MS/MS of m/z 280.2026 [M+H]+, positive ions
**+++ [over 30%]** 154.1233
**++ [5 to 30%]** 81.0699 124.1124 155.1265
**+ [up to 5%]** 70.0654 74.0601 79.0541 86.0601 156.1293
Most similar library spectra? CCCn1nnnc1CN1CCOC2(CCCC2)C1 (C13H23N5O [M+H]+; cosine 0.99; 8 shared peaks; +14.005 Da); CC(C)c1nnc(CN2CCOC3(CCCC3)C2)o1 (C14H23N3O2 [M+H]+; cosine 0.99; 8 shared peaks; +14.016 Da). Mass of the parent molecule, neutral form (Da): 279.1947. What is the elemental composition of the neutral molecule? C15H25N3O2. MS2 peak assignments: 154.1233 C9H16NO+; 124.1124 C8H14N+; 81.0699 C6H9+. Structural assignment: CC(C)(C)c1nnc(CN2CCOC3(CCCC3)C2)o1. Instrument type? Bruker timsTOF Pro 2. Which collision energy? 40 eV. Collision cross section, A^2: 174.2.
